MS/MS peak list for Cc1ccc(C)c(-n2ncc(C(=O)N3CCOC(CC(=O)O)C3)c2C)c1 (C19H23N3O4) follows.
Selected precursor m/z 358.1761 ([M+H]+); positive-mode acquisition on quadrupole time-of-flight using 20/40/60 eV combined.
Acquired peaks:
strong (>30%): 213.103 358.177
medium (5-30%): 88.040 105.071 146.097 198.079
weak (<5%): 144.081 170.084
